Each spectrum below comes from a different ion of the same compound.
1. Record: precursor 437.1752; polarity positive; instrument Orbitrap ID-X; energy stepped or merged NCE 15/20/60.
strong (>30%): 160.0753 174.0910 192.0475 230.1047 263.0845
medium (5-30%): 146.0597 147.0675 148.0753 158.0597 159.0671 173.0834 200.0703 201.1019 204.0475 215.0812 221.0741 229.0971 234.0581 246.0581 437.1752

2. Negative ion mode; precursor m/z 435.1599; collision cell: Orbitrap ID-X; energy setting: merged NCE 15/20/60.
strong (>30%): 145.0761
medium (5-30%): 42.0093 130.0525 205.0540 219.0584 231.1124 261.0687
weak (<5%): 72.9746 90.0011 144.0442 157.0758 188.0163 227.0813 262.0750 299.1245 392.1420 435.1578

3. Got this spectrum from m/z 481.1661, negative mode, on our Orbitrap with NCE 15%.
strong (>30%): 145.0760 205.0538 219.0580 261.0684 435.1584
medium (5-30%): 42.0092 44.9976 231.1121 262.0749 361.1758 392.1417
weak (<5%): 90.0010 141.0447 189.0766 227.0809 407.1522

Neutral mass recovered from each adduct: 436.1679 from 437.1752 as [M+H]+; 436.1672 from 435.1599 as [M-H]-; 436.1679 from 481.1661 as [M+HCOO]-.
Chemical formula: C22H24N6O2S. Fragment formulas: from the [M+H]+ precursor, 263.0845 C13H15N2O2S+; 221.0741 C11H13N2OS+; 200.0703 C12H10NO2+; 174.0910 C11H12NO+; 160.0753 C10H10NO+. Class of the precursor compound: Tetrazoles. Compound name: 2-[1-(2-ethylphenyl)tetrazol-5-yl]sulfanyl-N-[2-(6-methoxy-1H-indol-3-yl)ethyl]acetamide. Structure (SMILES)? CCc1ccccc1-n1nnnc1SCC(=O)NCCc1c[nH]c2cc(OC)ccc12.
